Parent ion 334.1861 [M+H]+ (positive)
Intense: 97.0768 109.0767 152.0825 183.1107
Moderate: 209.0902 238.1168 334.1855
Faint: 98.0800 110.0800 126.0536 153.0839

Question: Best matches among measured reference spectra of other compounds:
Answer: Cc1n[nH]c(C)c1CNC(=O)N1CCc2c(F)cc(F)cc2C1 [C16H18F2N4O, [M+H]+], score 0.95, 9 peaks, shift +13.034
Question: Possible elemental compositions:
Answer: C12H27F3N3O2P (-1.4 ppm), C14H22F3N5O (+3.5 ppm), C19H27NO2S (+7.7 ppm), C14H28N3O4P (-8.8 ppm); 23 CHNOPSFCl formulas within 10 ppm
Question: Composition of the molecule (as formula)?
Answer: C14H22F3N5O
Question: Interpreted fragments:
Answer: 238.1168 C9H15F3N3O+, 209.0902 C8H12F3N2O+, 183.1107 C7H14F3N2+, 152.0825 C7H10N3O+, 126.0536 C4H7F3N+, 97.0768 C5H9N2+
Question: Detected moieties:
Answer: tertiary amine; urea; piperazine; pyrazole; trifluoromethyl
Question: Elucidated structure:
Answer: Cc1n[nH]c(C)c1CNC(=O)N1CCN(CC(F)(F)F)C(C)C1
Question: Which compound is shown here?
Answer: N-[(3,5-dimethyl-1H-pyrazol-4-yl)methyl]-3-methyl-4-(2,2,2-trifluoroethyl)piperazine-1-carboxamide
Question: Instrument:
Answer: Bruker timsTOF Pro 2
Question: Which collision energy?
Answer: stepped 20/40/60 eV
Question: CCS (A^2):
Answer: 179.8
